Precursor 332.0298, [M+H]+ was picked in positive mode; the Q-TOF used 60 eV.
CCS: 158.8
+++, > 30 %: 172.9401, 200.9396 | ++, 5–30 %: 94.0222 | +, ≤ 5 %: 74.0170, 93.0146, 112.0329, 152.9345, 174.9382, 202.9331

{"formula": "C13H15BrFNO3", "fragments": "172.9401 C6H3BrF+, 94.0222 C6H3F+", "groups": "ester; amide; methoxy; benzene ring; aryl fluoride; aryl bromide", "smiles": "CCC(C)(NC(=O)c1cc(F)ccc1Br)C(=O)OC", "name": "methyl 2-[(2-bromo-5-fluorophenyl)formamido]-2-methylbutanoate"}
